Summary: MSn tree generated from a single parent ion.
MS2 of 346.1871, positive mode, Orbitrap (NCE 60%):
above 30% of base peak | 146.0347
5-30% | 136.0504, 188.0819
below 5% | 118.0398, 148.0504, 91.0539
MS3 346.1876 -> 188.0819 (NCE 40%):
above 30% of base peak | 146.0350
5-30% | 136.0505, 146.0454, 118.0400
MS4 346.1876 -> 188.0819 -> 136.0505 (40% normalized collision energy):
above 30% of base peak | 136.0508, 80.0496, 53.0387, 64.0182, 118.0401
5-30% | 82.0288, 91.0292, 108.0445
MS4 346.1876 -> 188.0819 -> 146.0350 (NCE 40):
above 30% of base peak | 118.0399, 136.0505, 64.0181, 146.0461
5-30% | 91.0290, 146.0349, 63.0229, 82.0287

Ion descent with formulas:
C17H24N5O3+ -(C7H14N2O2)-> C10H10N3O+ -(C4H4)-> C6H6N3O+
C17H24N5O3+ -(C7H14N2O2)-> C10H10N3O+ -(C3H6)-> C7H4N3O+
Ionized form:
[M+H]+
Elemental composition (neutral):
C17H23N5O3
Deduced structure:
COCC(=O)N1CCN(C(=O)c2cnc3c(cnn3C(C)C)c2)CC1
